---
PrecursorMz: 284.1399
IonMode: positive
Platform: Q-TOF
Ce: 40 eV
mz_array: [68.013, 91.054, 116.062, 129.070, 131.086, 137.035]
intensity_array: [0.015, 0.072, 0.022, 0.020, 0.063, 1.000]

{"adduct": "[M+H]+", "formula": "C16H17N3O2", "precursor_ion": "C16H18N3O2+", "name": "1-methyl-2-{2H,3H-pyrazolo[3,2-b][1,3]oxazole-6-carbonyl}-1,2,3,4-tetrahydroisoquinoline", "smiles": "C1Cc2ccccc2C(C)N1C(=O)c1cc2n(n1)CCO2"}
